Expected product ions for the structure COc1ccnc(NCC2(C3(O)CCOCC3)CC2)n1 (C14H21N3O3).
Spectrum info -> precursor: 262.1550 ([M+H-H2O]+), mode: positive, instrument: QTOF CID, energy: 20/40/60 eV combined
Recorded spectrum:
- 79.0541 (70) = C6H7+
- 91.0544 (128) = C7H7+
- 109.0399 (259) = C5H5N2O+
- 126.0665 (263) = C5H8N3O+
- 137.0963 (120) = C9H13O+
- 138.0667 (225) = C6H8N3O+
- 164.0822 (326) = C8H10N3O+
- 262.1555 (1000) = C14H20N3O2+
